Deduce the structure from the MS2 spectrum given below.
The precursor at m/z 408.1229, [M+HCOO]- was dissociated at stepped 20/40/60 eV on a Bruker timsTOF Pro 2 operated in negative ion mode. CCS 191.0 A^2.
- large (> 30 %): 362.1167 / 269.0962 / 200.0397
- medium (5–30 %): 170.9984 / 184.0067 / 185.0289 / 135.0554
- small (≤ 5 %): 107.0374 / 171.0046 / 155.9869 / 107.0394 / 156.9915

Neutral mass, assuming [M+HCOO]-: 408.1229 - 44.9982 = 363.1247 Da.
Elemental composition C17H21N3O4S (-1.6 ppm, RDBE 9), picked from 95 formulas within 10 ppm.
Fragments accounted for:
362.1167 C17H20N3O4S-, loss of formic acid from the adduct (CH2O2)
269.0962 C12H17N2O3S-, loss of C6H5NO3
200.0397 C8H10NO3S-, loss of C10H12N2O3
185.0289 C8H9O3S-, loss of C10H13N3O3
184.0067 C7H6NO3S-, loss of C11H16N2O3
135.0554 C7H7N2O-, loss of C11H15NO5S
107.0374 C6H5NO-, loss of C12H17N2O5S
Interpreted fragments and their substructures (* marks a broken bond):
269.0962 *N1CCN(S(=O)(=O)c2ccc(OCC)cc2)CC1
200.0397 *N(*)S(=O)(=O)c1ccc(OCC)cc1
185.0289 *S(=O)(=O)c1ccc(OCC)cc1
All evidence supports C17H21N3O4S with the connectivity c1(OCC)ccc(S(=O)(=O)N2CCN(C(=O)c3ccc[nH]3)CC2)cc1.
